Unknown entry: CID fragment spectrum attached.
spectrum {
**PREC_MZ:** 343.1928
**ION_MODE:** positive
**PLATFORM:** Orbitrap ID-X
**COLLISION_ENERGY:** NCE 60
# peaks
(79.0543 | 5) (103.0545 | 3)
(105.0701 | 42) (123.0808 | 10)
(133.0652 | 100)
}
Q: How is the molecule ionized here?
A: [M+H]+
Q: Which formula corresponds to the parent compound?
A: C19H23FN4O
Q: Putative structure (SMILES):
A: Cc1ccc(C(=O)NCC2CCN(c3ncc(F)cn3)CC2)c(C)c1
